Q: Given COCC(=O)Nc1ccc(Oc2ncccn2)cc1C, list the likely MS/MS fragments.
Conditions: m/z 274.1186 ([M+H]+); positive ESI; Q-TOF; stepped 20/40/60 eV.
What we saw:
274.1190 40 <C14H16N3O3+> | 242.0931 7 <C13H12N3O2+> | 216.1134 13 <C12H14N3O+> |
214.0979 100 <C12H12N3O+> | 201.0902 6 | 185.0711 5 <C11H9N2O+> |
171.0900 15 | 159.0919 4 <C10H11N2+> | 146.0606 9 <C9H8NO+> |
144.0770 8 | 118.0654 16 <C8H8N+> | 117.0579 9 <C8H7N+> |
111.0560 5 | 106.0656 5 <C7H8N+> | 91.0548 15 <C7H7+>
